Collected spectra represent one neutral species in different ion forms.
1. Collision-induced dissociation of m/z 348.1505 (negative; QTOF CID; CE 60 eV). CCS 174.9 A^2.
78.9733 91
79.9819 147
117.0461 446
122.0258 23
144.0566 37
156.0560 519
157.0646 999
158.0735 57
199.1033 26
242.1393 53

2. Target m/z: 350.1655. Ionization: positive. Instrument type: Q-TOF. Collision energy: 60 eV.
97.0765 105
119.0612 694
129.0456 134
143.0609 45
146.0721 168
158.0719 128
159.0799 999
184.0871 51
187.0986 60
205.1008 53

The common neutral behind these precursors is 349.1578 from 348.1505 as [M-H]-, 349.1582 from 350.1655 as [M+H]+.
1. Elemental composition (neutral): C16H23N5O2S
2. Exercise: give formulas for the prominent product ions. from the [M-H]- precursor, 242.1393 C13H16N5-; 158.0735 C9H8N3-; 144.0566 C8H6N3-; 79.9819 H2NO2S-; 78.9733 HNO2S-
3. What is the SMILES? CCCS(=O)(=O)N1CCN(Cc2nc(N)c3ccccc3n2)CC1
4. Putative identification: 2-{[4-(propane-1-sulfonyl)piperazin-1-yl]methyl}quinazolin-4-amine
